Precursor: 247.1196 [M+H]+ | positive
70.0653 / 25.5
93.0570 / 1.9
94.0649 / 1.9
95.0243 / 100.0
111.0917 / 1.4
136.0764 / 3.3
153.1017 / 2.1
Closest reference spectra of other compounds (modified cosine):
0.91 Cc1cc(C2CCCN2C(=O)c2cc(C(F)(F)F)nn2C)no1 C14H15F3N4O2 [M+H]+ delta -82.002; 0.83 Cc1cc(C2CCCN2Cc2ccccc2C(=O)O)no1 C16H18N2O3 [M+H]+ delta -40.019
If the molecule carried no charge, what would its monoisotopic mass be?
246.1117
Candidate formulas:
C7H17F3N4S (-1.1 ppm), C12H14N4O2 (+2.6 ppm), C10H19N2O3P (-4.1 ppm), C7H14F4N4O (+7.9 ppm); 11 CHNOPSFCl formulas within 10 ppm
Which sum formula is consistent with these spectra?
C12H14N4O2
Annotate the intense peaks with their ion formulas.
136.0764 C8H10NO+, 95.0243 C4H3N2O+, 70.0653 C4H8N+
Title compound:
5-methyl-3-[1-(1H-pyrazole-3-carbonyl)pyrrolidin-2-yl]-1,2-oxazole
Deduced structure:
Cc1cc(C2CCCN2C(=O)c2cc[nH]n2)no1
Instrument:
Bruker timsTOF Pro 2
Collision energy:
40 eV
Collision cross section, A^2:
150.2
